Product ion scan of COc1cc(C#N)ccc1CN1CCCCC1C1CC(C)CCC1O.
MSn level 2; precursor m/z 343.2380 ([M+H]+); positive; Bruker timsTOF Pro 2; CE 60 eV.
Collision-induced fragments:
- +++ (30-100%): 89.039 [C7H5+] 116.050 [C8H6N+]
- ++ (5-30%): 146.061 [C9H8NO+]
- + (0-5%): 84.081 [C5H10N+] 91.055 [C7H7+] 118.066 [C8H8N+] 144.055
